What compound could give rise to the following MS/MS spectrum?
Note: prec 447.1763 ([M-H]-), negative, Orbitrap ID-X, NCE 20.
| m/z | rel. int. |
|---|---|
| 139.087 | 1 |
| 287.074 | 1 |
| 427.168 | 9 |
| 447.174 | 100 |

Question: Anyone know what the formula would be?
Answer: C21H23F3N6O2
Question: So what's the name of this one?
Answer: Tanzisertib
Question: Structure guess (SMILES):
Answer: OC1CCC(Nc2ncc3nc(Nc4c(F)cc(F)cc4F)n(C4CCOC4)c3n2)CC1
